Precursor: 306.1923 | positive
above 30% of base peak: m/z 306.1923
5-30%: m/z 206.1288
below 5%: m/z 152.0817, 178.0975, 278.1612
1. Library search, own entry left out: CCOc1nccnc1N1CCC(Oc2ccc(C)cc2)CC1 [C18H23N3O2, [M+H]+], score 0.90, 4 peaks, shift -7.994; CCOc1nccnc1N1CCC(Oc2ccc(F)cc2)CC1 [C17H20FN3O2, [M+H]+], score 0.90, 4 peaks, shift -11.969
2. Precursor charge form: [M+H]+
3. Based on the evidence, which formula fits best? C15H23N5O2
4. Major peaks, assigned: 206.1288 C11H16N3O+, 178.0975 C9H12N3O+, 152.0817 C7H10N3O+
5. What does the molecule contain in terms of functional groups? urea, piperidine, pyrimidine
6. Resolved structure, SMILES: CCOc1cc(N2CCC(N3CCCNC3=O)CC2)ncn1
7. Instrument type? Orbitrap ID-X
8. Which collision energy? NCE 20%
